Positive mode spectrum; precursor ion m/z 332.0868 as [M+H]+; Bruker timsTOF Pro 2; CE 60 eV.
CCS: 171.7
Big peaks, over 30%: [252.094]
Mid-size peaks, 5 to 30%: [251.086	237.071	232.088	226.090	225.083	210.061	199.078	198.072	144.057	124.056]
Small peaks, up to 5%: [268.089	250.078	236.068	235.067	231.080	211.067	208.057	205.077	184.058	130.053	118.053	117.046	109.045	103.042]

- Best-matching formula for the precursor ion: C16H15FN3O2S+
- m/z 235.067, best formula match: C15H8FN2+
- What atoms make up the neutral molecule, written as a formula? C16H14FN3O2S
- Enter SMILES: Cc1ccc(Nc2ncnc3ccc(S(C)(=O)=O)cc23)cc1F
